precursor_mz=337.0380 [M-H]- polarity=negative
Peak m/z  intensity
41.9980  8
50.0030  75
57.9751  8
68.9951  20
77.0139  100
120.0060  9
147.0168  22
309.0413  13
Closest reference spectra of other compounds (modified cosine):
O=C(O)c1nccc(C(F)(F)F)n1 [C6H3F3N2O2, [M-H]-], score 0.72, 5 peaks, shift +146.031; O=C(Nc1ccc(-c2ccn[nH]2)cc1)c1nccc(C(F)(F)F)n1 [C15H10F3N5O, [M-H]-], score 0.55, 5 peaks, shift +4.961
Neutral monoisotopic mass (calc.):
338.0449
Give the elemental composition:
C14H9F3N4OS
Q: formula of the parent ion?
C14H8F3N4OS-
Top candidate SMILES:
Cc1cccc2sc(NC(=O)c3nccc(C(F)(F)F)n3)nc12
Which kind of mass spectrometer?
Orbitrap ID-X
Collision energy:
60% (normalized)
